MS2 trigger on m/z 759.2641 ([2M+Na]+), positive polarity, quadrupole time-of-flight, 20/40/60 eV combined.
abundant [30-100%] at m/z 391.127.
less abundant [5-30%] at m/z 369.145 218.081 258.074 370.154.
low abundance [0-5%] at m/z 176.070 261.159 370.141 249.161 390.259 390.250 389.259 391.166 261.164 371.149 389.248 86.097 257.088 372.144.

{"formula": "C20H20N2O5", "smiles": "CC1Oc2ccccc2N(CCC(=O)NC(C(=O)O)c2ccccc2)C1=O"}
